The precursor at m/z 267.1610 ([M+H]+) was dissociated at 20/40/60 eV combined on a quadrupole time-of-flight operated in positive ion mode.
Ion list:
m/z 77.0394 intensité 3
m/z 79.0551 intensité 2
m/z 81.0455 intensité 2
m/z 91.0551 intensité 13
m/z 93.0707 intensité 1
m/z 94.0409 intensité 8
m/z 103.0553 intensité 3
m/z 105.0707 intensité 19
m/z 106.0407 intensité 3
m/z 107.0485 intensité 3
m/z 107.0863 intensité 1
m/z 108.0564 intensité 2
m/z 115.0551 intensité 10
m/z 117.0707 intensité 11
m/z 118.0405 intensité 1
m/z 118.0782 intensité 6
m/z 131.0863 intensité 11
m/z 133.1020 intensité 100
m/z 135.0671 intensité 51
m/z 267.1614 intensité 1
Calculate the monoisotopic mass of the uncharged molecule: 266.1531. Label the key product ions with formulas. 135.0671 C6H7N4+; 133.1020 C10H13+; 105.0707 C8H9+. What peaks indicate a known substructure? 91.0551 = benzyl/tropylium; 77.0394 = phenyl. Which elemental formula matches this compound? C16H18N4. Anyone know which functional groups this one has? aniline nitrogen; nitrile; benzene ring. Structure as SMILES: Cc1ccc(C(C)N(C)c2cnc(C#N)cn2)c(C)c1.
